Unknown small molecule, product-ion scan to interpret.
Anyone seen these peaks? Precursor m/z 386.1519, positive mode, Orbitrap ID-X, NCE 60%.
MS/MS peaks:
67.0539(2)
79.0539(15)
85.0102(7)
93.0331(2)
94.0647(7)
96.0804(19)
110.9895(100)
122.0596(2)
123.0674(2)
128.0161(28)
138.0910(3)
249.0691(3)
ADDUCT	[M+H]+
FORMULA	C20H23N3O3S
RDBE	11
SMILES	COc1ccc(C)cc1NC(=O)N1CC2CC(NC(=O)c3cccs3)C1C2
